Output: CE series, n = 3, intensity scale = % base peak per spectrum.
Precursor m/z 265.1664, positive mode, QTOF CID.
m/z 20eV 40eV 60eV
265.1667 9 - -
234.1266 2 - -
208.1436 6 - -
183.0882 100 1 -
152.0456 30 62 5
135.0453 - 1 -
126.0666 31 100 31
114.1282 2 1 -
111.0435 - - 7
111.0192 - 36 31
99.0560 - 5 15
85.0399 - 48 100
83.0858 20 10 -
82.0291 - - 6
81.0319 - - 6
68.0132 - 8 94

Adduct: [M+H]+
Fragments: 183.0882 C7H11N4O2+; 152.0456 C6H6N3O2+; 126.0666 C5H8N3O+; 99.0560 C4H7N2O+; 83.0858 C6H11+
Formula: C13H20N4O2
Smiles: COc1cc(NC(=O)N(C)C(C)C2(C)CC2)ncn1
